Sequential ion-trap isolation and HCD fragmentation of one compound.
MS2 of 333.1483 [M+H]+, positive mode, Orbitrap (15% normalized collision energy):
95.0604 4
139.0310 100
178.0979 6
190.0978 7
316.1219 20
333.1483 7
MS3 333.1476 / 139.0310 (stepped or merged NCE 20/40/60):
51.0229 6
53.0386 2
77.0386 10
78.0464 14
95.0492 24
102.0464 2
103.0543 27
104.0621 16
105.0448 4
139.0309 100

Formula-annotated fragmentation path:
C17H22ClN4O+, minus C9H14N4O gives C8H8Cl+
Question: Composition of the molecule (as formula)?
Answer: C17H21ClN4O
Question: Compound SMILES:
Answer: c1(Cl)ccc(CNC2CCC(=O)NC2c2ccnn2C)c(C)c1
